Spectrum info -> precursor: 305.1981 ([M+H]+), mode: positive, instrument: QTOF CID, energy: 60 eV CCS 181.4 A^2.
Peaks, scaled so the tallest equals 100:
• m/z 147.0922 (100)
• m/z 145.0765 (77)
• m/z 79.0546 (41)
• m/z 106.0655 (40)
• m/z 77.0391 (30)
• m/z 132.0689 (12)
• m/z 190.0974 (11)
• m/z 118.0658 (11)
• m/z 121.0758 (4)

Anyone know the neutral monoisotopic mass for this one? 304.1899. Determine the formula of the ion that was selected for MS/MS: C16H25N4O2+. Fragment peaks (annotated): 147.0922 C9H11N2+; 145.0765 C9H9N2+; 132.0689 C8H8N2+; 106.0655 C7H8N+; 79.0546 C6H7+. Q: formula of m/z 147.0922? C9H11N2+. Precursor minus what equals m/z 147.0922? C7H14N2O2. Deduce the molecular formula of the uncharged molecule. C16H24N4O2. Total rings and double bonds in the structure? 7. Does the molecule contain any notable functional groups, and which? urea; pyrimidine. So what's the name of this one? N-(2-methyl-5,6,7,8-tetrahydroquinazolin-6-yl)-3-(propan-2-yloxy)azetidine-1-carboxamide. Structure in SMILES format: Cc1ncc2c(n1)CCC(NC(=O)N1CC(OC(C)C)C1)C2.
